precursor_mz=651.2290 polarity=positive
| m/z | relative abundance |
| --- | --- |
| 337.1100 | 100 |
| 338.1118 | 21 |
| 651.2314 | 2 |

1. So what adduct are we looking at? [2M+Na]+
2. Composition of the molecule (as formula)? C16H18N4OS
3. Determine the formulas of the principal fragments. 337.1100 C16H18N4NaOS+
4. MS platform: Bruker timsTOF Pro 2
5. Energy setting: stepped 20/40/60 eV
6. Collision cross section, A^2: 262.1
